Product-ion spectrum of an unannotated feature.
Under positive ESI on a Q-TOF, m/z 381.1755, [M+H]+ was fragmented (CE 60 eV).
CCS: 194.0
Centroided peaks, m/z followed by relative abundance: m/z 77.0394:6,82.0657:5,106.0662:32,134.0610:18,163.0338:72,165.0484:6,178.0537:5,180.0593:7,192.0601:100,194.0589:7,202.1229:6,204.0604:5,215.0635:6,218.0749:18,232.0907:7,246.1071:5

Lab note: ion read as [M+H]+, so M = 381.1755 - 1.0073 = 380.1682 Da.
formula_candidates=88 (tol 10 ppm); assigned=C21H24N4OS; error=+3.0 ppm; rdbe=12
Peak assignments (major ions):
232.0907 C12H14N3S+, loss of C9H11NO
218.0749 C11H12N3S+, loss of C10H13NO
202.1229 C13H16NO+, loss of C8H9N3S
192.0601 C9H10N3S+, loss of C12H15NO
180.0593 C8H10N3S+, loss of C13H15NO
163.0338 C8H7N2S+, loss of C13H18N2O
134.0610 C8H8NO+, loss of C13H17N3S
106.0662 C7H8N+, loss of C14H17N3OS
77.0394 C6H5+, loss of C15H20N4OS; phenyl
Record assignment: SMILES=Cc1sc2ncnc(N3CCC(C(=O)N(C)c4ccccc4)CC3)c2c1C; formula=C21H24N4OS
